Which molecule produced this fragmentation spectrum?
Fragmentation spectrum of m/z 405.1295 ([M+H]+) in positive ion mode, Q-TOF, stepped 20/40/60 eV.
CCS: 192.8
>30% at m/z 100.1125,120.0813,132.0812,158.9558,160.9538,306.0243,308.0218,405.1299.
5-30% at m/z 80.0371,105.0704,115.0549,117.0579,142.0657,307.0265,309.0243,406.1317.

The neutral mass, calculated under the [M+H]+ assumption, is 405.1295 - 1.0073 = 404.1222 Da.
The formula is C19H25BrN4O (+2.6 ppm, RDBE 9).
The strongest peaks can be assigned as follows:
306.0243 C13H13BrN3O+, loss of C6H13N
158.9558 C4H4BrN2+, loss of C15H22N2O
142.0657 C10H8N+, loss of C9H18BrN3O
132.0812 C9H10N+, loss of C10H16BrN3O
120.0813 C8H10N+, loss of C11H16BrN3O
117.0579 C8H7N+, loss of C11H19BrN3O
115.0549 C9H7+, loss of C10H19BrN4O
105.0704 C8H9+, loss of C11H17BrN4O
100.1125 C6H14N+, loss of C13H12BrN3O
Parts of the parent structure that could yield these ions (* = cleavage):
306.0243 *C(CNC(=O)Cn1cc(Br)cn1)c1ccccc1
158.9558 *Cn1cc(Br)cn1
120.0813 *NCC(*)c1ccccc1
117.0579 *NCC(*)c1ccccc1
Result: 2-(4-bromo-1H-pyrazol-1-yl)-N-[2-(4-methylpiperidin-1-yl)-2-phenylethyl]acetamide | C19H25BrN4O | CC1CCN(C(CNC(=O)Cn2cc(Br)cn2)c2ccccc2)CC1
